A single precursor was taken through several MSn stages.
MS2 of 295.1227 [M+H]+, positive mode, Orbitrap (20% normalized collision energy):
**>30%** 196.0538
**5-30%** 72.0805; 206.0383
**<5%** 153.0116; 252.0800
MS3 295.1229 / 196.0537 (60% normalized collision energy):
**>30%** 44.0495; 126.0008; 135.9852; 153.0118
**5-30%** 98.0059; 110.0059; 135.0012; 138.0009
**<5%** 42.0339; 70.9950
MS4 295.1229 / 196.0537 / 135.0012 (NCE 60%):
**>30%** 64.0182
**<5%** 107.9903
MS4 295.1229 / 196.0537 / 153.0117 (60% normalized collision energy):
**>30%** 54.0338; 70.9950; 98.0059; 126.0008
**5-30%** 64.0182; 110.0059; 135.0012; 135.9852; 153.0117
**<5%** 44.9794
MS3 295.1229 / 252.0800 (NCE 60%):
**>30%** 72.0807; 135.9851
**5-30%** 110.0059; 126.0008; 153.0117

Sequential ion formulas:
C13H19N4O2S+, minus C5H9NO gives C8H10N3OS+, minus C2H7NO gives C6H3N2S+
C13H19N4O2S+, minus C5H9NO gives C8H10N3OS+, minus C2H5N gives C6H5N2OS+
C13H19N4O2S+, minus C2H5N gives C11H14N3O2S+
1. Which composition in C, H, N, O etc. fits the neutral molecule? C13H18N4O2S
2. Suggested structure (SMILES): CCCC(N)C(=O)N(C)Cc1nc(=O)c2sccc2[nH]1
